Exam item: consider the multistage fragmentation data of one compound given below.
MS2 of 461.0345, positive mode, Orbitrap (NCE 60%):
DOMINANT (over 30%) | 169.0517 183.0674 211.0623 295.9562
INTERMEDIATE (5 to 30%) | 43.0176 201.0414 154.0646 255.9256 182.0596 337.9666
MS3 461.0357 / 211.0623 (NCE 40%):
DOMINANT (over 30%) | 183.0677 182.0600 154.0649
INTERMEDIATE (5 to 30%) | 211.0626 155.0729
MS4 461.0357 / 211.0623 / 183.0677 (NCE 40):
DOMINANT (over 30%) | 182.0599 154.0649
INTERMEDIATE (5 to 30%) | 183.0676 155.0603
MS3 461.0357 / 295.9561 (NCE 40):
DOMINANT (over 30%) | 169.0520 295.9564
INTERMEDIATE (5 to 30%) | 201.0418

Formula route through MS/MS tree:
C20H18IN2O3+, minus C7H9INO gives C13H9NO2+, minus CO gives C12H9NO+
C20H18IN2O3+, minus C9H11NO2 gives C11H7INO+
1. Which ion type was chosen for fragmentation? [M+H]+
2. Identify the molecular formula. C20H17IN2O3
3. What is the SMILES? COc1ccc(N2C(=O)c3cc(I)ccc3NC2c2ccc(C)o2)cc1
